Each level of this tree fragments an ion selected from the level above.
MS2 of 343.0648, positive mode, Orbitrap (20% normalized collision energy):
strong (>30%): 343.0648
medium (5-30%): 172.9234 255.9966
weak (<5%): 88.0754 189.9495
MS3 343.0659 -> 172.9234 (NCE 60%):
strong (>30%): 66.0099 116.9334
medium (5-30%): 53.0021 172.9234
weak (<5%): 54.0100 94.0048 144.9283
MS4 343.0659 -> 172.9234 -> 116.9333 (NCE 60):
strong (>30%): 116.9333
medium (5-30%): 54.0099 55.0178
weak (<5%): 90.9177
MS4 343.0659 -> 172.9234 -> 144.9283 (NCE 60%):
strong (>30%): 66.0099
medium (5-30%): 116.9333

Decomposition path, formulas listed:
C14H20BrN2O3+ -(C9H18N2O)-> C5H2BrO2+ -(C2O2)-> C3H2Br+
C14H20BrN2O3+ -(C9H18N2O)-> C5H2BrO2+ -(CO)-> C4H2BrO+
{"adduct": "[M+H]+", "formula": "C14H19BrN2O3", "smiles": "C1CCC1(CNC(=O)c1ccc(Br)o1)N1CCOCC1"}
